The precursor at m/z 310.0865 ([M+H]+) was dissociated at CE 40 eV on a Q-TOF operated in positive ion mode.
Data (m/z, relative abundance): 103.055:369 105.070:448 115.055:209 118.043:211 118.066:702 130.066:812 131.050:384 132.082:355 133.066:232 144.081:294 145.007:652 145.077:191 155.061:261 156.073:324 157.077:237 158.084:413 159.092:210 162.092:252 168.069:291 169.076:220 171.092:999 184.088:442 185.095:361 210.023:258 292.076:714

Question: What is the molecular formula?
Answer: C13H15N3O4S
Question: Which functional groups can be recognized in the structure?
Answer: carboxylic acid; sulfonamide; benzene ring; pyrazole
Question: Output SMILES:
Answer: c1ccc(C(=O)O)cc1CCNS(=O)(=O)c1ccnn1C
